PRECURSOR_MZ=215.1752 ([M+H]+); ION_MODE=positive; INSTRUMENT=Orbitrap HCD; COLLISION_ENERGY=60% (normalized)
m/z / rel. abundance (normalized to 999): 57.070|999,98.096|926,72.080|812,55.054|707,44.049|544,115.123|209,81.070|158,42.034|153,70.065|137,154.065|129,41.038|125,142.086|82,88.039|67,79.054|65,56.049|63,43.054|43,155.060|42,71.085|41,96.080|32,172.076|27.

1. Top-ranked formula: C11H22N2O2
2. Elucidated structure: CC1(C)CN(C(=O)OC(C)(C)C)CCN1
